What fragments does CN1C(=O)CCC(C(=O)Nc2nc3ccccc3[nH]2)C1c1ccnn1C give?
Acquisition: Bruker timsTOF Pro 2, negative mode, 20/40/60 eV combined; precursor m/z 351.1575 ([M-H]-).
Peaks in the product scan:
351.158; 1.00 [C18H19N6O2-] | 132.057; 0.99 [C7H6N3-] | 158.036; 0.14 [C8H4N3O-] | 218.094; 0.09 [C11H12N3O2-] | 294.137; 0.03 [C16H16N5O-] | 278.105; 0.02 [C15H12N5O-]
CCS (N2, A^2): 187.4
